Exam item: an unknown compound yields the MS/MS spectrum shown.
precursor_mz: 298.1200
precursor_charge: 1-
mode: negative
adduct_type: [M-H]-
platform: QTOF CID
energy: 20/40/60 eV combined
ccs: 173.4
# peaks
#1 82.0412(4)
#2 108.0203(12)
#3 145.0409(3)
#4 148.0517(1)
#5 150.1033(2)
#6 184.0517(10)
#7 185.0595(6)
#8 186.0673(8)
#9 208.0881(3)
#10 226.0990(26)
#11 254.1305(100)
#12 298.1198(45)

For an [M-H]- ion, the uncharged species has mass 298.1200 + 1.0073 = 299.1273 Da.
Candidates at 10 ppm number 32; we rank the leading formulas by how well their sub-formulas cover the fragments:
C16H17N3O3 +1.0 ppm, 100%
C9H14FN9O2 +6.1 ppm, 100%
C14H22NO4P -4.6 ppm, 97%
C15H22ClNO3 -5.2 ppm, 97%
C12H21F3NO2P +3.6 ppm, 95%
Coverage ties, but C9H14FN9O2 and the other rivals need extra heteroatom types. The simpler C16H17N3O3 is right (+1.0 ppm; RDBE 10).
Proposed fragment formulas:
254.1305 C15H16N3O-, loss of carbon dioxide (CO2)
226.0990 C13H12N3O-, loss of C3H4O2
186.0673 C10H8N3O-, loss of C6H8O2
184.0517 C10H6N3O-, loss of C6H10O2
108.0203 C4H2N3O-, loss of C12H14O2
82.0412 C3H4N3-, loss of C13H12O3
These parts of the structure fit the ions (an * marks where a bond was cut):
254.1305 *c1cccc(C(=O)Nc2ccnn2CC2CCC2)c1
186.0673 *c1cccc(C(=O)Nc2ccnn2*)c1
184.0517 *c1cccc(C(=O)Nc2ccnn2*)c1
108.0203 *C(=O)Nc1ccnn1*
This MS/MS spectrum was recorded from O=C(O)c1cccc(C(=O)Nc2ccnn2CC2CCC2)c1, which has the formula C16H17N3O3.
